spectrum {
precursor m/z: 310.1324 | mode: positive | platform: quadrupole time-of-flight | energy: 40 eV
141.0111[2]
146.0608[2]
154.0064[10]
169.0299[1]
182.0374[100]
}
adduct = [M+H]+
neutral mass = 309.1244
formula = C15H20ClN3O2
rdbe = 7
groups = amide; primary amine; aniline nitrogen; benzene ring; pyrrolidine; aryl chloride
smiles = NCC1CCN(C(=O)CN2CCOc3ccc(Cl)cc32)C1
